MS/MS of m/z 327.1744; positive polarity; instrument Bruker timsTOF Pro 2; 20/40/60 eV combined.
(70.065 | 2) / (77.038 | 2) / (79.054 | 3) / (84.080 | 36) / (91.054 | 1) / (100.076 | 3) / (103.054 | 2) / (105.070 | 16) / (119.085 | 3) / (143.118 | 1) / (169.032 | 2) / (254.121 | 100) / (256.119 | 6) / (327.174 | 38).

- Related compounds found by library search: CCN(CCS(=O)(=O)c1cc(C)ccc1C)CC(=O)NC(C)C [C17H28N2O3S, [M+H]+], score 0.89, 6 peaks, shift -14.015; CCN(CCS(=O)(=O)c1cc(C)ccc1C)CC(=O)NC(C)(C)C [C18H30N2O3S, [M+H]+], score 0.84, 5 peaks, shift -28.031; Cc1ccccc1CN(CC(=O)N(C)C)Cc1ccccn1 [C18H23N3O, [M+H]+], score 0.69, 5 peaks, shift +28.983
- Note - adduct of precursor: [M+H]+
- Suggest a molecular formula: C16H26N2O3S
- Which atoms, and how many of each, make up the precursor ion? C16H27N2O3S+
- Class-specific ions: 77.038 = phenyl
- What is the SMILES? CCNC(=O)CN(CC)CCS(=O)(=O)c1cc(C)ccc1C
